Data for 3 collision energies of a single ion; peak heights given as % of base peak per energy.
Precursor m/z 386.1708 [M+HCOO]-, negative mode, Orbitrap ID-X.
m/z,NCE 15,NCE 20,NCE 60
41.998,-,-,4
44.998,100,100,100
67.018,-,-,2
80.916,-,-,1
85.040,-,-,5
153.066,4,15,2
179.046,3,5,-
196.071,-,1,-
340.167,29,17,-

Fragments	340.167 C19H22N3O3-, 153.066 C7H9N2O2-
Formula	C19H23N3O3
Smiles	O=C(NCCNC(=O)N1CCCC1Cc1ccccc1)c1ccco1
Name	2-benzyl-N-{2-[(furan-2-yl)formamido]ethyl}pyrrolidine-1-carboxamide
